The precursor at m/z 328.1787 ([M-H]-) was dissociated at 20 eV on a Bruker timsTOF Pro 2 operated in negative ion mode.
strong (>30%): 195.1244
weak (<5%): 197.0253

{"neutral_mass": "329.1852", "candidate_formulas": "C9H25ClFN9O (+1.6 ppm), C17H23N5O2 (+2.4 ppm), C13H28FNO7 (+3.0 ppm), C10H28N5O5P (+9.6 ppm); 27 CHNOPSFCl formulas within 10 ppm", "formula": "C17H23N5O2", "rdbe": "9", "groups": "amide, methoxy, piperidine", "smiles": "COCc1n[nH]c(C2CCCCN2C(=O)c2cc[nH]c2C2CC2)n1"}
